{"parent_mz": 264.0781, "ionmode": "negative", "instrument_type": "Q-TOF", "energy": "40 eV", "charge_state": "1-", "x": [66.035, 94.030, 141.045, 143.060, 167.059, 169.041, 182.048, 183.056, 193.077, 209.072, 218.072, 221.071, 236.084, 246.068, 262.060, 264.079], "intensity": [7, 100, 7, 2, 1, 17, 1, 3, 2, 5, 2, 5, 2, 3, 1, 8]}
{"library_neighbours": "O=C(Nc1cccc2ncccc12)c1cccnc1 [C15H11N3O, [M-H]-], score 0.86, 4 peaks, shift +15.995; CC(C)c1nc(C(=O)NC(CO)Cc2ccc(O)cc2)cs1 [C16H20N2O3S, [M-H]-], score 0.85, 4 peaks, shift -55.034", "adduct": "[M-H]-", "neutral_mass": "265.0851", "candidate_formulas": "C15H11N3O2 (+0.9 ppm), C10H14F3N3S (-2.6 ppm), C9H16ClN3O4 (+9.2 ppm); 23 CHNOPSFCl formulas within 10 ppm", "formula": "C15H11N3O2", "smiles": "O=C(Nc1cnc2ccccc2c1)c1cc[nH]c(=O)c1"}
